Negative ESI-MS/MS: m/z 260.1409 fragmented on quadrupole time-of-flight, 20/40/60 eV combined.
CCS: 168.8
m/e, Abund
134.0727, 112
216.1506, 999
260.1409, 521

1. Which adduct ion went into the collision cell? [M-H]-
2. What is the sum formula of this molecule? C14H19N3O2
3. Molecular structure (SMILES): CC1(C(=O)O)CCCN(c2ccnc(C3CC3)n2)C1
